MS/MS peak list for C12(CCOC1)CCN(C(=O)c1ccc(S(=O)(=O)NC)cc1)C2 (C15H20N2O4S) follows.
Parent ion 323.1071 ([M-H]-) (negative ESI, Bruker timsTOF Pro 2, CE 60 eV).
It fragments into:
high (30-100%): 259.1473; 230.1191; 131.0615; 105.0582; 104.0510; 243.1163; 119.0368; 106.0658; 92.0263. mid (5-30%): 93.9971; 145.0765; 134.0597.
Ion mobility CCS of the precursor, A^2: 185.5
